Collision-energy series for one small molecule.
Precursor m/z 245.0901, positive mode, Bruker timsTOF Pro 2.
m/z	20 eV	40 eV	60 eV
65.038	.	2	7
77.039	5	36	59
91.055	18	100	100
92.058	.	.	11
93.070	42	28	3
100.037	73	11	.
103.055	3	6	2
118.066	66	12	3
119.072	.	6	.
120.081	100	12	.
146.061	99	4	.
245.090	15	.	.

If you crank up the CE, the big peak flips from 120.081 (C8H10N+) to 91.055 (C7H7+).
Adduct: [M+H-CH3OH]+
Formula: C12H15F3N2O2
Smiles: COCc1ccc(CNC(=O)NCC(F)(F)F)cc1
